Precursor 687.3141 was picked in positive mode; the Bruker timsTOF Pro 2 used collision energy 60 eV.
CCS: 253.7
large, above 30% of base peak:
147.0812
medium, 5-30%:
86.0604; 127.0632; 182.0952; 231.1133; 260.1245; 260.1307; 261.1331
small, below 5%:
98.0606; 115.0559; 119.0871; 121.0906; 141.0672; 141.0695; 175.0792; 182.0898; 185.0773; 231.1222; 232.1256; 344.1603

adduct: [2M+H]+
neutral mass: 343.1532
formula: C18H21N3O4
fragments: 260.1307 C15H18NO3+; 182.0952 C13H12N+; 147.0812 C10H11O+; 98.0606 C5H8NO+; 86.0604 C4H8NO+
smiles: Cc1nnc(C2COCCN2C(=O)COc2ccc3c(c2)CCC3)o1
